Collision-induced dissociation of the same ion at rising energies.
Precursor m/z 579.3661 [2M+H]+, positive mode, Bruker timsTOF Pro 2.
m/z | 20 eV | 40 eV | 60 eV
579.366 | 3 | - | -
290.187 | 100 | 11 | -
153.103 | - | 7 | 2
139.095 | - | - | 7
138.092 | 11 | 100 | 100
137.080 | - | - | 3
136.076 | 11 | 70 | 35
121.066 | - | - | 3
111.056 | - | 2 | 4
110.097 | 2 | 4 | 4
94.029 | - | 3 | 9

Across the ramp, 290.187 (C16H24N3O2+) is the base peak at the low end and 138.092 (C8H12NO+) at the high end.
1. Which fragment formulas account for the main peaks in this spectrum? 290.187 C16H24N3O2+, 138.092 C8H12NO+, 136.076 C8H10NO+
2. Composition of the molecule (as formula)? C16H23N3O2
3. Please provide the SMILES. CC(C)n1cccc1C(=O)NC12CCCCC1NC(=O)C2
